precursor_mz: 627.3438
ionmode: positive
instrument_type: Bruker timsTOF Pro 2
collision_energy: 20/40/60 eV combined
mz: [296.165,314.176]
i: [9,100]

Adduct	[2M+H]+
Neutral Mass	313.1678
Formula	C19H23NO3
Precursor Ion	C38H47N2O6+
Fragments	314.176 C19H24NO3+; 296.165 C19H22NO2+
Groups	carboxylic acid; amide; benzene ring
Smiles	O=C(O)c1cccc(CC(=O)N2CC3CC4CC(C3)CC2C4)c1
